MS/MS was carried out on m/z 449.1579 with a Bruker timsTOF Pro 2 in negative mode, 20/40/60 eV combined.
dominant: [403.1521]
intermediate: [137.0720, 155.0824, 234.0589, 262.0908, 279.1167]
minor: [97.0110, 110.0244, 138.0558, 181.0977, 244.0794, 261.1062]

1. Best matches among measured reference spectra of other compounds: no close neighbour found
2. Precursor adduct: [M+HCOO]-
3. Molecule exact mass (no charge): 404.1592
4. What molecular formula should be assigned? C21H28N2O2S2
5. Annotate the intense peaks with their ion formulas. 403.1521 C21H27N2O2S2-, 279.1167 C14H19N2O2S-, 262.0908 C14H16NO2S-, 234.0589 C12H12NO2S-, 155.0824 C7H11N2O2-
6. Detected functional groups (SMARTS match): amide; thiophene
7. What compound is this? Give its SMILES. C1CCC(C(=O)NC(C)Cc2cccs2)C1C(=O)NC(C)Cc1cccs1
